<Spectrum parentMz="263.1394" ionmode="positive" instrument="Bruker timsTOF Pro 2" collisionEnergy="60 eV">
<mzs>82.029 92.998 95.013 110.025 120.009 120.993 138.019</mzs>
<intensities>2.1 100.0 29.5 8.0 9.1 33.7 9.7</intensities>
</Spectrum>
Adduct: [M+H-H2O]+
Formula: C14H20N2O4
Fragments: 120.993 C6HO3+, 95.013 C5H3O2+, 92.998 C5HO2+
Rdbe: 6
Groups: amide, alcohol, furan
Smiles: CC1(C)CCCC1(O)CNC(=O)c1cc(C(N)=O)co1
Name: N2-[(1-hydroxy-2,2-dimethylcyclopentyl)methyl]furan-2,4-dicarboxamide
